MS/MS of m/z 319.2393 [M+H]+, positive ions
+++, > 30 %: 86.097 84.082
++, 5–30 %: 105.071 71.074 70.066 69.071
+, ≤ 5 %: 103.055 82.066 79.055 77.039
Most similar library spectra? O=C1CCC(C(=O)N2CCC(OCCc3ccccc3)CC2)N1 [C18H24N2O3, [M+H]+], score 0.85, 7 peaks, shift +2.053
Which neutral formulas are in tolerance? C17H35O3P (-1.1 ppm), C12H30N8S (+1.9 ppm), C19H30N2O2 (+4.1 ppm), C16H34N2O2S (-6.5 ppm), C24H30 (-8.6 ppm); 10 CHNOPSFCl formulas within 10 ppm
Formula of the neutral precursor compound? C19H30N2O2
Identify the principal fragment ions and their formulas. 105.071 C8H9+, 86.097 C5H12N+, 84.082 C5H10N+, 71.074 C4H9N+, 69.071 C5H9+
Which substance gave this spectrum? (2S)-2-amino-3,3-dimethyl-1-[4-(2-phenylethoxy)piperidin-1-yl]butan-1-one
Give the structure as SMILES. CC(C)(C)C(N)C(=O)N1CCC(OCCc2ccccc2)CC1
MS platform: Bruker timsTOF Pro 2
CE: 60 eV
